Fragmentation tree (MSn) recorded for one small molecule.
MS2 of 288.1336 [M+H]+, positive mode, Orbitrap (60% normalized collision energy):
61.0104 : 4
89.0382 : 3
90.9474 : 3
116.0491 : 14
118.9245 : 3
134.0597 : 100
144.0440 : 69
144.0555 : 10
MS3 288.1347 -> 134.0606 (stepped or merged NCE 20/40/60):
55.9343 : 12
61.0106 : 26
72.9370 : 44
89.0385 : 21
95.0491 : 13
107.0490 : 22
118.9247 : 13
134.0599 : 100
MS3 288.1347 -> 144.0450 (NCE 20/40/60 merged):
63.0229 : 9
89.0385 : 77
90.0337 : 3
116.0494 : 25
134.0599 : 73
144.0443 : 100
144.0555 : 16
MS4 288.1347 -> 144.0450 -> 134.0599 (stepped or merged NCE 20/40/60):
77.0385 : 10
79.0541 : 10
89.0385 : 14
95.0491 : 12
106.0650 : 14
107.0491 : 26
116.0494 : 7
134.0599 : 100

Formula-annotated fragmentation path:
C15H18N3O3+ -(C6H12N2O2)-> C9H6NO+
FORMULA: C15H17N3O3
SMILES: NC(=O)C1(O)CCN(C(=O)c2cccc3cc[nH]c23)CC1
NAME: 4-hydroxy-1-(1H-indole-7-carbonyl)piperidine-4-carboxamide
